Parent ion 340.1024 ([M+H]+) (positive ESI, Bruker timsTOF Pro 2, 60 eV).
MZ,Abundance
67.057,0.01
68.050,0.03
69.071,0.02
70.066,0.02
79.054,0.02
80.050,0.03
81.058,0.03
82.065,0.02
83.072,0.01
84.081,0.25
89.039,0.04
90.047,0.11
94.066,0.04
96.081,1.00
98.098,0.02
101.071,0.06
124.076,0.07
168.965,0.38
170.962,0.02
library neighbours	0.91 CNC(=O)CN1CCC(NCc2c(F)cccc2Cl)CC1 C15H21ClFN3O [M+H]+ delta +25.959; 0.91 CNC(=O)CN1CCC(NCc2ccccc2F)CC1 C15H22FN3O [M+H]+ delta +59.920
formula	C15H22BrN3O
rdbe	6
smiles	CNC(=O)CN1CCC(NCc2ccccc2Br)CC1
